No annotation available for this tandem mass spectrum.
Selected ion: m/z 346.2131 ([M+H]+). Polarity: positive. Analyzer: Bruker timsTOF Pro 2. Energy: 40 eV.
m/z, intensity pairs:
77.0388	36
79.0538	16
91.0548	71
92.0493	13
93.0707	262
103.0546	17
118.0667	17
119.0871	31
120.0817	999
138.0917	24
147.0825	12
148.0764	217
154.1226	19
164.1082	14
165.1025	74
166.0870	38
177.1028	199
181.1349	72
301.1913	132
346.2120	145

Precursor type [M+H]+; M(neutral) = 346.2131 - 1.0073 = 345.2058 Da.
Elemental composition C19H27N3O3 (+1.7 ppm, RDBE 8), picked from 27 formulas within 10 ppm.
With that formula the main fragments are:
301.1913 C18H25N2O2+, loss of formamide (or NH3 + CO) (CH3NO)
181.1349 C10H17N2O+, loss of C9H11NO2
177.1028 C10H13N2O+, loss of C9H15NO2
166.0870 C9H12NO2+, loss of C10H16N2O
165.1025 C9H13N2O+, loss of C10H15NO2
148.0764 C9H10NO+, loss of C10H18N2O2
120.0817 C8H10N+, loss of C11H18N2O3
93.0707 C7H9+, loss of C12H19N3O3
91.0548 C7H7+, loss of C12H21N3O3
Answer: C19H27N3O3, CC(C)c1cccc(C(=O)N2CCC(C3CCC(C(N)=O)O3)CC2)n1
